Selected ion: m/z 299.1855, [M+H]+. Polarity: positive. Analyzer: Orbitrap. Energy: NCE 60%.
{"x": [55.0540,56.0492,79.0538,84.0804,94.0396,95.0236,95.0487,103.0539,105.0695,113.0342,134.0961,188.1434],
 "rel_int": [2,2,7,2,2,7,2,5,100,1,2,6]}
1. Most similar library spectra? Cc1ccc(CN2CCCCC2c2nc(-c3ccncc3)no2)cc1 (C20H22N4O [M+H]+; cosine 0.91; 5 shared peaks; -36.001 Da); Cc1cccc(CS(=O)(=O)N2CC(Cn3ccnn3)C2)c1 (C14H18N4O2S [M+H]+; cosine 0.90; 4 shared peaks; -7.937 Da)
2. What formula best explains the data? C17H22N4O
3. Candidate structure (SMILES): O=C(NC1CCN(CCc2ccccc2)CC1)c1ccn[nH]1
